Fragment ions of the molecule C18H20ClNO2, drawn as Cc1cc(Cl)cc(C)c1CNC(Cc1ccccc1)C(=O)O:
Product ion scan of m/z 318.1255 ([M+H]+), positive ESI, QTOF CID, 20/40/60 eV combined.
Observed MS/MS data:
[
153.0473|1.00 "C9H10Cl+"
115.0551|0.09 "C9H7+"
117.0706|0.07 "C9H9+"
91.0548|0.05 "C7H7+"
125.0158|0.03 "C7H6Cl+"
]
